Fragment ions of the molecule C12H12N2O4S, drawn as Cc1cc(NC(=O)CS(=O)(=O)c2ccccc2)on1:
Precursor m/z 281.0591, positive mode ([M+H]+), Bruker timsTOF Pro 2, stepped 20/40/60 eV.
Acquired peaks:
m/z | intensity (%) | ion
---: | ---: | ---:
77.0390 | 47 | C6H5+
82.0291 | 34 | C4H4NO+
98.0482 | 3 | C4H6N2O+
99.0559 | 100 | C4H7N2O+
141.0013 | 18 | C6H5O2S+
281.0596 | 15 | C12H13N2O4S+
CCS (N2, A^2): 163.1
